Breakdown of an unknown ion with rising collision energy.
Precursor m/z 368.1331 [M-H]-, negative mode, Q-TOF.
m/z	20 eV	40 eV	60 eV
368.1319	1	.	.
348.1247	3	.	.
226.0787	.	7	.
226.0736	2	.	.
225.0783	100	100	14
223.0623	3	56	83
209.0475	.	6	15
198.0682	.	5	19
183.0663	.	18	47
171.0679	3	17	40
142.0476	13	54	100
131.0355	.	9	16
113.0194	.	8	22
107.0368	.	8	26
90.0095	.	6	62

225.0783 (C12H9N4O-) dominates at low energy and 142.0476 (C7H6F2N-) at high energy.
Fragments: 225.0783 C12H9N4O-; 223.0623 C12H7N4O-; 209.0475 C11H5N4O-; 198.0682 C11H8N3O-; 183.0663 C10H7N4-; 171.0679 C9H7N4-; 142.0476 C7H6F2N-; 113.0194 C6H3F2-
Formula: C19H17F2N5O
Smiles: Cc1nc2c(C#N)cnn2c(C)c1CCC(=O)N(C)c1cc(F)ccc1F
Name: 3-{3-cyano-5,7-dimethylpyrazolo[1,5-a]pyrimidin-6-yl}-N-(2,5-difluorophenyl)-N-methylpropanamide
